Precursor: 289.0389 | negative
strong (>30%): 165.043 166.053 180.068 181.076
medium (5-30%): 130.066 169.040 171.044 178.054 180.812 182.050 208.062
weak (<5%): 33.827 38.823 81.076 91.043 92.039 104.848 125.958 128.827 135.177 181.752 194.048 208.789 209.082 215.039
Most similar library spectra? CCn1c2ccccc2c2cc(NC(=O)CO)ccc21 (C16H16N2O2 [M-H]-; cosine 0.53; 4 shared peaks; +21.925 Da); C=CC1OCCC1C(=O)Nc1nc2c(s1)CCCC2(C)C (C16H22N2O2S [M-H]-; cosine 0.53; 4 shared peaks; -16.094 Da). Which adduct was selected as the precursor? [M-H]-. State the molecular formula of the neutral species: C14H11ClN2O3. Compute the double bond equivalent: 10. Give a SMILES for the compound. Cc1ccc(NC(=O)c2ccncc2Cl)c(C(=O)O)c1. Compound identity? 2-(3-chloropyridine-4-amido)-5-methylbenzoic acid. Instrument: Bruker timsTOF Pro 2. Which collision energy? 60 eV.
